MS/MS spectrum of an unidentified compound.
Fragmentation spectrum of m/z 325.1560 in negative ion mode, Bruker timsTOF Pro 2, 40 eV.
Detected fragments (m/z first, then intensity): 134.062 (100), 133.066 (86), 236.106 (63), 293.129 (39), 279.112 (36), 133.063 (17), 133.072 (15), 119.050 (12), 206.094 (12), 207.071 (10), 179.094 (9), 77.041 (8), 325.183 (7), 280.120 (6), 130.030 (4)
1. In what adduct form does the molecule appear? [M-H]-
2. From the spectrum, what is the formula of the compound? C19H22N2O3
3. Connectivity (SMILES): CNC(=O)c1cccc(C(=O)NC(C)(COC)c2ccccc2)c1
